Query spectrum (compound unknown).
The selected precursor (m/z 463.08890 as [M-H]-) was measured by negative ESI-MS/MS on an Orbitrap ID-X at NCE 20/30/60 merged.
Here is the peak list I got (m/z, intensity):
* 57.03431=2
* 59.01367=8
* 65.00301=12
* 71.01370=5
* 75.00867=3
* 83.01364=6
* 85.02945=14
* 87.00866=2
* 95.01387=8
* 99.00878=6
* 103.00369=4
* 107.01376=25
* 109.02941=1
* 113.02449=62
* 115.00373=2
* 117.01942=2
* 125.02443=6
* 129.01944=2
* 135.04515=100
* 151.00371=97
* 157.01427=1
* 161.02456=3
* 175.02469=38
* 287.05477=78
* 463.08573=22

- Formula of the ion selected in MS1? C21H19O12-
- Peak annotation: 287.05477 C15H11O6-; 151.00371 C7H3O4-; 135.04515 C8H7O2-
- Substructure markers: 175.02469 = glucuronate minus water; 113.02449 = hexuronic-acid or hexose ring fragment; 59.01367 = acetate or sugar cross-ring ion
- What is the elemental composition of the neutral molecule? C21H20O12
- Calculate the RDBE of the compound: 12
- What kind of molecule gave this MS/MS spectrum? Phenylpropanoids and polyketides > Flavonoids > Flavonoid glycosides
- Assign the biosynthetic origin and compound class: Shikimates and Phenylpropanoids > Flavonoids > Flavanones
- Common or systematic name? Eriodictyol 7-O-glucuronide
- Resolved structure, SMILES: O=C1CC(c2ccc(O)c(O)c2)Oc2cc(OC3OC(C(=O)O)C(O)C(O)C3O)cc(O)c21
